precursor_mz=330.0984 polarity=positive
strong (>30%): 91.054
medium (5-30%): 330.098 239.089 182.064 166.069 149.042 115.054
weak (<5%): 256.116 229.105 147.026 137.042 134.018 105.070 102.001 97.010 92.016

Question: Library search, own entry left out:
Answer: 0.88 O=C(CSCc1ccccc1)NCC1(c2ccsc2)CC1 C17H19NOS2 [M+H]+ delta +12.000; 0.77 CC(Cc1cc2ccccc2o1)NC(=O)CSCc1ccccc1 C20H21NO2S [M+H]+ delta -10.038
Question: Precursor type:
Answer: [M+H-H2O]+
Question: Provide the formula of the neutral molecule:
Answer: C18H21NO2S2
Question: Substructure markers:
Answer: 91.054 = benzyl/tropylium
Question: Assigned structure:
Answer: C(SCC(=O)NCC1(O)CCCc2sccc21)c1ccccc1
Question: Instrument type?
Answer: Orbitrap ID-X
Question: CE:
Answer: NCE 20/30/60 merged
